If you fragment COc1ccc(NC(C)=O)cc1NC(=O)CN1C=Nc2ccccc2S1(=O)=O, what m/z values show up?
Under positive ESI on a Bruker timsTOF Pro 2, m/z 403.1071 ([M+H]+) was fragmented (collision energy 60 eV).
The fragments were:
s > 30 %: m/z 77.0388 [C6H5+], 92.0495 [C6H6N+], 120.0690 [C7H8N2+], 123.0557, 134.0480 [C7H6N2O+], 140.0164 [C6H6NOS+], 148.0638 [C8H8N2O+], 168.0128 [C7H6NO2S+]
